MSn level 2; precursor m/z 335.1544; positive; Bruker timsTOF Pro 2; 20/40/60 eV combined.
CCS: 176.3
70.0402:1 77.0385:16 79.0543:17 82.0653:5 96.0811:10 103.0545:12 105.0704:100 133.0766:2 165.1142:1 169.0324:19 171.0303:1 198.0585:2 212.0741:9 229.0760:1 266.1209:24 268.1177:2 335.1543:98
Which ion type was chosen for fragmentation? [M+H]+. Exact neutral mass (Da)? 334.1463. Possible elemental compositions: C16H22N4O2S (+2.3 ppm), C13H21ClF2N6 (-3.9 ppm), C12H22N4O7 (-5.2 ppm), C15H27Cl2F3 (+8.8 ppm); 55 CHNOPSFCl formulas within 10 ppm. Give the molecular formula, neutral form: C16H22N4O2S. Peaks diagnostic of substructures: 77.0385 = phenyl. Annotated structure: Cc1ccc(S(=O)(=O)N2CCCC(Cn3cncn3)C2)c(C)c1. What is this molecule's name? 1-(2,4-dimethylbenzenesulfonyl)-3-[(1H-1,2,4-triazol-1-yl)methyl]piperidine.
